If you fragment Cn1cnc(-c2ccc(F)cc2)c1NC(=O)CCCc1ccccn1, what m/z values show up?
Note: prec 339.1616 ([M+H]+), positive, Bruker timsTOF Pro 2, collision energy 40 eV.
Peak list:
| m/z | rel. int. | ion |
|---|---|---|
| 92.050 | 5 | C6H6N+ |
| 106.066 | 5 |  |
| 120.081 | 100 | C8H10N+ |
| 124.056 | 2 |  |
| 148.076 | 45 | C9H10NO+ |
| 151.067 | 3 |  |
| 165.082 | 3 |  |
| 191.085 | 3 |  |
| 192.094 | 35 | C10H11FN3+ |
| 228.094 | 4 | C13H11FN3+ |
| 246.104 | 5 | C13H13FN3O+ |
CCS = 177.8
